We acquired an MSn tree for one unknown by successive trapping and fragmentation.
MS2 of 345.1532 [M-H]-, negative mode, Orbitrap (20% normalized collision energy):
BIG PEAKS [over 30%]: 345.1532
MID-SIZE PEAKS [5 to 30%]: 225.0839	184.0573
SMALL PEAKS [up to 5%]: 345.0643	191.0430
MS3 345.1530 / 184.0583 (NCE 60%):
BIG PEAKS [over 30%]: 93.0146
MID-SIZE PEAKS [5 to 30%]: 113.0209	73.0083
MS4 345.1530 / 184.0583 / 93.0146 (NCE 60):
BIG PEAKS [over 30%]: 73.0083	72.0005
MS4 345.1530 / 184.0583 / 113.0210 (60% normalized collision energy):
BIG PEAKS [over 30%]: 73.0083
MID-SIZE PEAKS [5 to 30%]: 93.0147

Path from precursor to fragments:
C18H19F2N4O-, minus C9H11N3 gives C9H8F2NO-, minus C3H6FNO gives C6H2F-
C18H19F2N4O-, minus C9H11N3 gives C9H8F2NO-, minus C3H5NO gives C6H3F2-
Formula: C18H20F2N4O
Smiles: O=C(CN1CCn2nc(C3CC3)cc2C1)NCc1cc(F)cc(F)c1
